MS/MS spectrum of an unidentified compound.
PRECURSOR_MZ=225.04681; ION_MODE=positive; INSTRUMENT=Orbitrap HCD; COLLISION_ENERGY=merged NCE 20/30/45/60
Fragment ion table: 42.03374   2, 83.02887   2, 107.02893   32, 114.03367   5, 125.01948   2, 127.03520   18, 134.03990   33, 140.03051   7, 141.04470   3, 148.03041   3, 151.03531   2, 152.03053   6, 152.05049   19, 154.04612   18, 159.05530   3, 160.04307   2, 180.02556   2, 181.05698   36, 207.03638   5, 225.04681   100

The [M+H]+ assignment implies a neutral mass of 225.04681 - 1.0073 = 224.0395 Da.
Within 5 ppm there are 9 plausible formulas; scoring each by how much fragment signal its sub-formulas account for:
C10H6F2N2O2 -0.9 ppm, 98%
C5H7ClF2N6 +2.9 ppm, 40%
C11H10FO2P -3.2 ppm, 19%
C12H10ClFO -4.0 ppm, 17%
C13H5FN2O +4.2 ppm, 40%
Evidence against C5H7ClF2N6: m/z 181.05698 is matched only by C9H7F2N2+ from C10H6F2N2O2.
C10H6F2N2O2 explains the most fragment signal, so it is taken as the formula (-0.9 ppm, 8 rings plus double bonds).
Here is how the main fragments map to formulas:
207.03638 C10H5F2N2O+, loss of water (H2O)
181.05698 C9H7F2N2+, loss of carbon dioxide (CO2)
159.05530 C9H7N2O+, loss of CF2O
Proposed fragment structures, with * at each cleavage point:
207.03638 *C(=O)c1cn[nH]c1-c1c(F)cccc1F
181.05698 *c1cn[nH]c1-c1c(F)cccc1F
What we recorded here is 3-(2,6-difluorophenyl)-1H-pyrazole-4-carboxylic acid, with formula C10H6F2N2O2 and SMILES O=C(O)c1cn[nH]c1-c1c(F)cccc1F.
